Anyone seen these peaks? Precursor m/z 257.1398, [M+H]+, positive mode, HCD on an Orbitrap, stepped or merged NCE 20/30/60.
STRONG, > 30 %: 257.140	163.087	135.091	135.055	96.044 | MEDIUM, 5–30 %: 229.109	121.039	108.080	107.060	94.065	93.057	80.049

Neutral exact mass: 256.1324. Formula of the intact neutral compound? C14H16N4O. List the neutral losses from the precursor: C2H4 (ethylene) to 229.109. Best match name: 4-cyclobutyl-1-methyl-N-(pyridin-4-yl)-1H-pyrazole-5-carboxamide. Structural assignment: C1CCC1c1cnn(C)c1C(=O)Nc1ccncc1.
